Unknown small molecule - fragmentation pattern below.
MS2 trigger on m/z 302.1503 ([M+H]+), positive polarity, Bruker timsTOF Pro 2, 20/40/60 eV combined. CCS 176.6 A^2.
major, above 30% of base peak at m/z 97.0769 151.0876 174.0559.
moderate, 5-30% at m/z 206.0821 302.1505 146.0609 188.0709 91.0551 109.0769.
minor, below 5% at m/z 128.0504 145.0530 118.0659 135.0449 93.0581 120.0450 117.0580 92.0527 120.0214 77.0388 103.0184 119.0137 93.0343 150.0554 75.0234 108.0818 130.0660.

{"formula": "C16H19N3O3", "smiles": "COC(=O)c1cccc(NC(=O)CCn2nc(C)cc2C)c1"}
